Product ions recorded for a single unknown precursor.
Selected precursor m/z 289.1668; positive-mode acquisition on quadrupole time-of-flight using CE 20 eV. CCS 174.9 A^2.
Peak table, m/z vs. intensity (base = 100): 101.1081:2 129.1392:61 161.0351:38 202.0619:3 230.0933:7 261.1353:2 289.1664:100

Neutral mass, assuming [M+H]+: 289.1668 - 1.0073 = 288.1595 Da.
Candidate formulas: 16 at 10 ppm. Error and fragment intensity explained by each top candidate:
C8H20N10S +0.7 ppm, 62%
C7H22ClFN8O +2.1 ppm, 100%
C15H20N4O2 +3.1 ppm, 100%
C12H24ClF3N2 +5.2 ppm, 66%
C10H21ClN8 +6.1 ppm, 57%
Rather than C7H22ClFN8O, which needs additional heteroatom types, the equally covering C15H20N4O2 is selected (+3.1 ppm, RDBE 8).
Major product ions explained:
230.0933 C12H12N3O2+, loss of C3H9N
202.0619 C10H8N3O2+, loss of C5H13N
161.0351 C8H5N2O2+, loss of C7H16N2
129.1392 C7H17N2+, loss of C8H4N2O2
Fragmentation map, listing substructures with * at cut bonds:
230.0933 *C(*)N(CCC)C(=O)c1cccc2[nH]c(=O)[nH]c12
202.0619 *CCN(*)C(=O)c1cccc2[nH]c(=O)[nH]c12
161.0351 *C(=O)c1cccc2[nH]c(=O)[nH]c12
129.1392 *N(CCC)C1CCNC1
Final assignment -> 2-oxo-N-propyl-N-(pyrrolidin-3-yl)-2,3-dihydro-1H-1,3-benzodiazole-4-carboxamide, C15H20N4O2, CCCN(C(=O)c1cccc2[nH]c(=O)[nH]c12)C1CCNC1
